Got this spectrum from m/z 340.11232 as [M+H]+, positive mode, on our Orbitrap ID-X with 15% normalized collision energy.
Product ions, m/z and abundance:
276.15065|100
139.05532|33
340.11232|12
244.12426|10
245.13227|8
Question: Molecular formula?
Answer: C15H18FN3O3S
Question: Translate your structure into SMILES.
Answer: COc1ccc(CS(=O)(=O)c2nnc3n2CCCCC3)cc1F
